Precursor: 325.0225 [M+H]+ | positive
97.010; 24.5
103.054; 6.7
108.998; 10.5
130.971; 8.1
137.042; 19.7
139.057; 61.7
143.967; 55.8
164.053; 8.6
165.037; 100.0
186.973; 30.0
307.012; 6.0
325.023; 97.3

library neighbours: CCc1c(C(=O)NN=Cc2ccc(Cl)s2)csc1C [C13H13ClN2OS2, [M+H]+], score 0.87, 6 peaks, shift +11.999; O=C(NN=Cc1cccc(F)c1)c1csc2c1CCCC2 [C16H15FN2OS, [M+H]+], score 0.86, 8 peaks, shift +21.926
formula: C14H13ClN2OS2
precursor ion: C14H14ClN2OS2+
groups: amide, thiophene, aryl chloride
smiles: C(=O)(NN=Cc1ccc(Cl)s1)c1csc2c1CCCC2
instrument: Orbitrap ID-X
collision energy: NCE 20/30/60 merged
